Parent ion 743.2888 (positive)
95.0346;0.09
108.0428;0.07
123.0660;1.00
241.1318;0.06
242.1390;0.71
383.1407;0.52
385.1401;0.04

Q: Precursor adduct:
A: [2M+Na]+
Q: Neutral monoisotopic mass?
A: 360.1508
Q: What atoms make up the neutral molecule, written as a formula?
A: C19H24N2O3S
Q: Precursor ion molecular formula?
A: C38H48N4NaO6S2+
Q: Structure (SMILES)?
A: CCCNC(=O)CCN(c1ccc(C)cc1)S(=O)(=O)c1ccccc1
Q: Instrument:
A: Bruker timsTOF Pro 2
Q: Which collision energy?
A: 60 eV
Q: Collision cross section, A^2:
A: 273.6
